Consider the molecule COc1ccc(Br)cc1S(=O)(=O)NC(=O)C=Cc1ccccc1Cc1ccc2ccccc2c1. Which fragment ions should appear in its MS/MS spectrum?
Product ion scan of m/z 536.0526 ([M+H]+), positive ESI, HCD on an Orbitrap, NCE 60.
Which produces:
STRONG (> 30 %)	229.102 / 141.070 [C11H9+]
MEDIUM (5–30 %)	228.094 / 115.054 [C9H7+]
